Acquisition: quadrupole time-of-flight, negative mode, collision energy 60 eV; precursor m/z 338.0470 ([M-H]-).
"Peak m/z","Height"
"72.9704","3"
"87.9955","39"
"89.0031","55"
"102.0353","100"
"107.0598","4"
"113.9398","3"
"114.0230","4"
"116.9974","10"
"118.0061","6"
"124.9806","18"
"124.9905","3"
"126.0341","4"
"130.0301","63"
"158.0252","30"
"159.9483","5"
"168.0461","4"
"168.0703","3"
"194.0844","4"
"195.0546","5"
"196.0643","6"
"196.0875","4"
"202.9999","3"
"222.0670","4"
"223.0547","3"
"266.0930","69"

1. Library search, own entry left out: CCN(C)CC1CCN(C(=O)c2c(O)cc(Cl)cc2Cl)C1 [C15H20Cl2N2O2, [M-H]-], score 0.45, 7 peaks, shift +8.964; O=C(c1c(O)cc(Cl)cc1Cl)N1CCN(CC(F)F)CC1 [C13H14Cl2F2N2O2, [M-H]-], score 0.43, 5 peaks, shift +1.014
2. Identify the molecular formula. C15H15Cl2N3O2
3. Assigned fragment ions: 266.0930 C15H12N3O2-; 102.0353 C7H4N-; 89.0031 C6HO-
4. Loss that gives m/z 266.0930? Cl2H2
5. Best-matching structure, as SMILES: Cn1cc(C2CCN(C(=O)c3c(O)cc(Cl)cc3Cl)C2)cn1
